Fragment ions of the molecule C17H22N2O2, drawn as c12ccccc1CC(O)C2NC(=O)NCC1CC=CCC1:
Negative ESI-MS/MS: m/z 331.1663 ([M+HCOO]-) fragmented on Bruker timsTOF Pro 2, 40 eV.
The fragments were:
# over 30%
130.0661 [C9H8N-]
# 5 to 30%
268.1526, 267.1506 [C17H19N2O-], 148.0760 [C9H10NO-]
# up to 5%
267.1440, 131.0624 [C8H7N2-]
Ion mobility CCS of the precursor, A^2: 193.8
